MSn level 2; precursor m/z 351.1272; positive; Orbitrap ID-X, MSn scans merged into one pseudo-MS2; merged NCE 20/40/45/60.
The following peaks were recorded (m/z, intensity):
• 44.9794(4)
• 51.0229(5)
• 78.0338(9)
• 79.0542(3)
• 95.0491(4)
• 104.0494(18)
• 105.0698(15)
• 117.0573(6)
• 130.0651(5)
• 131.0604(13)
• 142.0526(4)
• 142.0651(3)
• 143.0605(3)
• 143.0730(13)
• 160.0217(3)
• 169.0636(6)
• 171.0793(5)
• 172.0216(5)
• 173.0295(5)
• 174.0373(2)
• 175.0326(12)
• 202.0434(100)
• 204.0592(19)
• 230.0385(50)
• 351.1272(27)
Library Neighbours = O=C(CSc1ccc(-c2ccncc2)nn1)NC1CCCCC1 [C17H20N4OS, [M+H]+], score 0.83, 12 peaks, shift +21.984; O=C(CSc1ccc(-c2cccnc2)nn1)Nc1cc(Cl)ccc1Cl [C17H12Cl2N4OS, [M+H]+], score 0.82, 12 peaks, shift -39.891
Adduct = [M+H]+
Formula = C19H18N4OS
Smiles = c1cc(CNC(=O)CSc2ccc(-c3ccncc3)nn2)ccc1C
